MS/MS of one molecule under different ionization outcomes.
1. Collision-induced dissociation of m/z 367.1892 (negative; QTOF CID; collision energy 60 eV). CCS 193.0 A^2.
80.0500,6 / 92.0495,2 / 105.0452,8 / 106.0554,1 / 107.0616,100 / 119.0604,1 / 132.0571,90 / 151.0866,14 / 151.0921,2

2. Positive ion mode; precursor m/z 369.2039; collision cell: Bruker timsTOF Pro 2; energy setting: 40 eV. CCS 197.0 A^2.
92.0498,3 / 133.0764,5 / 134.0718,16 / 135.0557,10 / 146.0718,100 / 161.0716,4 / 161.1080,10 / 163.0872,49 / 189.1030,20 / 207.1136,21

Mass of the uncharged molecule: 368.1965 from 367.1892 as [M-H]-; 368.1966 from 369.2039 as [M+H]+.
formula: C19H24N6O2
fragments: from the [M-H]- precursor, 151.0866 C8H11N2O-; 132.0571 C7H6N3-; 107.0616 C6H7N2-; 105.0452 C6H5N2-
smiles: CCn1nc2c(c1C(=O)NCc1nnc3ccc(C)cn13)CC(C)OC2C
